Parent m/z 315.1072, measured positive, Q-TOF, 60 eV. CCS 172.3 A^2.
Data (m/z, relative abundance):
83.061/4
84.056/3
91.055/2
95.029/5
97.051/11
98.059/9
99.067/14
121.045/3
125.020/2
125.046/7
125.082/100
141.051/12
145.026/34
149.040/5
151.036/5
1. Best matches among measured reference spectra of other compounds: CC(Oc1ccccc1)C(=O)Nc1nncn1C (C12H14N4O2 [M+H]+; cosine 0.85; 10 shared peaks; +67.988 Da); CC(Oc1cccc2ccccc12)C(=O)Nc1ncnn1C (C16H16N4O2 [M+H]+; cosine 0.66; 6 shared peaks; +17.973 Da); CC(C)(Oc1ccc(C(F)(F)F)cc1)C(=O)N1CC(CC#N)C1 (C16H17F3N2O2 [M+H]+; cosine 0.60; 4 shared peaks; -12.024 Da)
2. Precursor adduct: [M+H]+
3. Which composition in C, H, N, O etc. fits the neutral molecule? C13H13F3N4O2
4. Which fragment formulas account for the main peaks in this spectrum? 145.026 C7H4F3+; 141.051 C8H7F2+; 125.082 C5H9N4+; 99.067 C3H7N4+; 97.051 C3H5N4+
5. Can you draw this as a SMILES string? c1(NC(=O)C(C)Oc2ccc(C(F)(F)F)cc2)nncn1C
